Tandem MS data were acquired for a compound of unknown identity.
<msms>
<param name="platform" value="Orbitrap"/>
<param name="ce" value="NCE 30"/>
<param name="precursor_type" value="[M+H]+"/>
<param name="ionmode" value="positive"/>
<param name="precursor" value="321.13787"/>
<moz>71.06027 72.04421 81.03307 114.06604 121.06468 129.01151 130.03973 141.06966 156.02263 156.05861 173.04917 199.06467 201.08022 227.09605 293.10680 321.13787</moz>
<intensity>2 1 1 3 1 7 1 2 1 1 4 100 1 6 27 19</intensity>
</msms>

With [M+H]+ as the ion type, we get M = 321.13787 - 1.0073 = 320.1306.
The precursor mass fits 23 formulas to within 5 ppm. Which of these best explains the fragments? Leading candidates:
C15H20N4O2S -0.3 ppm, 100%
C14H22ClFN2O3 +0.9 ppm, 96%
C13H22FN2O4P +1.5 ppm, 96%
C10H21ClN8S +2.3 ppm, 94%
C12H21FN4O3S -3.9 ppm, 98%
Tied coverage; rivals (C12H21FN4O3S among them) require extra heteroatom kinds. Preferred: C15H20N4O2S, -0.3 ppm, RDBE 8.
Proposed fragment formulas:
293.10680 C13H17N4O2S+, loss of ethylene (C2H4)
227.09605 C9H15N4OS+, loss of C6H6O
199.06467 C7H11N4OS+, loss of C8H10O
173.04917 C5H9N4OS+, loss of C10H12O
Fragment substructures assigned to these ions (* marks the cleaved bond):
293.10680 *Oc1nc(SCCOc2ccccc2)nc(N(C)C)n1
227.09605 *CCSc1nc(OCC)nc(N(C)C)n1
199.06467 *Sc1nc(OCC)nc(N(C)C)n1
173.04917 *Oc1nc(S*)nc(N(C)C)n1
Our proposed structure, CCOc1nc(SCCOc2ccccc2)nc(N(C)C)n1, matches the formula C15H20N4O2S.
